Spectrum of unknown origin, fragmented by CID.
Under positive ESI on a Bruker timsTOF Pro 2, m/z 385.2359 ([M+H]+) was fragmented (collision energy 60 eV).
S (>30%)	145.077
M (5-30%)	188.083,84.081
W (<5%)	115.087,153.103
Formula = C20H28N6O2
Smiles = CCN1CCN(C2CCN(C(=O)NCc3nc4ccccc4n3C)CC2)C1=O
